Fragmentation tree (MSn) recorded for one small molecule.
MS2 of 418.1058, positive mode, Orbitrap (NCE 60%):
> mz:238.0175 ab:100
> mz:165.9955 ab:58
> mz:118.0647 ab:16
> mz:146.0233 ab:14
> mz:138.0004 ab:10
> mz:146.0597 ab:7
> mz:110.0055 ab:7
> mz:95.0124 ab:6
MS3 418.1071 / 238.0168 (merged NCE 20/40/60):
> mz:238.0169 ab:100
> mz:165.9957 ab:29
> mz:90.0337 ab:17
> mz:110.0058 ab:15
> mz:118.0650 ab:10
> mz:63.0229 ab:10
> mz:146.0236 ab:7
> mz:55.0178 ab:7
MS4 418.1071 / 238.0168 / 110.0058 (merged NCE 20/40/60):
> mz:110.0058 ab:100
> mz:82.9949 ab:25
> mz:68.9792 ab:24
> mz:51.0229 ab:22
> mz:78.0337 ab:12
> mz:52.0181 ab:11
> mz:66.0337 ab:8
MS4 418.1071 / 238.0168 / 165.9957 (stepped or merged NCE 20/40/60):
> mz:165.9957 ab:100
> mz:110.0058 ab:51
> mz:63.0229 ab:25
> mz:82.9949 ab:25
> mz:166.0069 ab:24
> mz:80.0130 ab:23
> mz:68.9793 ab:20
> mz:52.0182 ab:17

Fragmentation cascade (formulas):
C19H20N3O6S+, minus C9H12N2O2 gives C10H8NO4S+, minus C5H4O4 gives C5H4NS+
C19H20N3O6S+, minus C9H12N2O2 gives C10H8NO4S+, minus C3H4O2 gives C7H4NO2S+
Fragmented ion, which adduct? [M+H]+
Neutral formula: C19H19N3O6S
Structure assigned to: 2-(3-{[4-(2-furoyl)-1-piperazinyl]carbonyl}phenyl)-3-isothiazolidinone 1,1-dioxide
Identify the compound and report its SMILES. c1c(C(=O)N2CCN(C(=O)c3ccco3)CC2)cccc1N1C(=O)CCS1(=O)=O
